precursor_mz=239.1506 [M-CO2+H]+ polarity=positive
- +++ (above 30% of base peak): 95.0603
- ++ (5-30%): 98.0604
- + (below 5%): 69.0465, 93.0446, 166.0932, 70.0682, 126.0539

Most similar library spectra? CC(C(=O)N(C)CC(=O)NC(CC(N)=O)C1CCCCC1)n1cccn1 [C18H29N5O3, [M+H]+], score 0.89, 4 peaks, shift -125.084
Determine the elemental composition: C12H18N4O4
Write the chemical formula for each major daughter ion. 98.0604 C5H8NO+; 95.0603 C5H7N2+; 93.0446 C5H5N2+; 69.0465 C3H5N2+
Elucidated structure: CC(NC(=O)CN(C)C(=O)C(C)n1cccn1)C(=O)O
Which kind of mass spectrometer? Bruker timsTOF Pro 2
Energy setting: 40 eV
CCS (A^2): 149.3
